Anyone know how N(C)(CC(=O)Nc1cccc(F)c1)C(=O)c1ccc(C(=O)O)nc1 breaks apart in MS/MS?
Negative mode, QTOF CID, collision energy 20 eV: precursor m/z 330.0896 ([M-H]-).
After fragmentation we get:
strong (>30%): 286.0993 [C15H13FN3O2-]
medium (5-30%): 207.0563 175.0512 [C9H7N2O2-] 149.0714 [C8H9N2O-]
weak (<5%): 330.0901 [C16H13FN3O4-] 192.0325 147.0609 136.0202 [C7H3FNO-] 134.0452 132.0322
